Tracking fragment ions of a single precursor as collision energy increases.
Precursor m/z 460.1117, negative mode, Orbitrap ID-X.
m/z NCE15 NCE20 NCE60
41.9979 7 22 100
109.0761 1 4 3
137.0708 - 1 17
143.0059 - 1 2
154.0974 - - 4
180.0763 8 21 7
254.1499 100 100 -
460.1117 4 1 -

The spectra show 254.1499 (C12H20N3O3-) as the strongest signal at low energy, with 41.9979 (CNO-) taking its place at high energy.
{"adduct": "[M-H]-", "formula": "C19H25ClFN3O5S", "smiles": "C(c1c(F)cccc1Cl)S(=O)(=O)c1nnc(C(NC(=O)OC(C)(C)C)C(C)CC)o1"}
